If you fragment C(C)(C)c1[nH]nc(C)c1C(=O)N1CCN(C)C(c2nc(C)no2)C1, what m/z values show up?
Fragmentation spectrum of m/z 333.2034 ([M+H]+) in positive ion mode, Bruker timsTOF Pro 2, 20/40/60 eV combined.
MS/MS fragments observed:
Intense (> 30 %): m/z 151.0874 [C8H11N2O+]
Moderate (5–30 %): m/z 123.0558 [C6H7N2O+]	249.1721 [C13H21N4O+]
Faint (≤ 5 %): m/z 95.0604 [C5H7N2+]	99.0921 [C5H11N2+]	123.0922 [C7H11N2+]	133.0769 [C8H9N2+]	135.0563 [C7H7N2O+]	136.0640
CCS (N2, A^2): 180.0
